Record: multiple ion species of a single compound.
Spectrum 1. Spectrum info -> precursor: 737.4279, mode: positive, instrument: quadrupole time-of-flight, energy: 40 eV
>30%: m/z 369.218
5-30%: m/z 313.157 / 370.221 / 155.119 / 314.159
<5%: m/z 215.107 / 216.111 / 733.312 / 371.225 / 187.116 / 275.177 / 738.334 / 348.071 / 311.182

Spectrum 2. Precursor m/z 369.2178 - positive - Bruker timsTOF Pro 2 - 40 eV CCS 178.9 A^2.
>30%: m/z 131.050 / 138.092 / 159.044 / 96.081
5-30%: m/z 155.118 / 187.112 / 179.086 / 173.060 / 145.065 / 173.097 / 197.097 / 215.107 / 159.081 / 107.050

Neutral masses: 368.2103 from 737.4279 as [2M+H]+, 368.2105 from 369.2178 as [M+H]+.
Predicted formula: C22H28N2O3
Formula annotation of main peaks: from the [M+H]+ precursor, 159.044 C10H7O2+, 155.118 C8H15N2O+, 138.092 C8H12NO+, 131.050 C9H7O+, 96.081 C6H10N+
Which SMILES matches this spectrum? Cc1noc(C)c1C(C)CNC(=O)C1CC12CC(C)(C)Oc1ccccc12
